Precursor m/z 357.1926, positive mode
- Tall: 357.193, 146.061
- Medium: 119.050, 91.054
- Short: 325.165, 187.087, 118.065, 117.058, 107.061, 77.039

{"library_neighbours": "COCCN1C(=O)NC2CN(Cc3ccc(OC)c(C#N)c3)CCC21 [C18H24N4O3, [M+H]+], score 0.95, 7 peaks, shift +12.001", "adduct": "[M+H]+", "neutral_mass": "356.1848", "formula": "C19H24N4O3", "rdbe": "10", "smiles": "COCCn1cc(C2OCCC2NCc2ccc(OC)c(C#N)c2)cn1", "instrument": "Bruker timsTOF Pro 2", "collision_energy": "20/40/60 eV combined", "ccs": "182.3"}
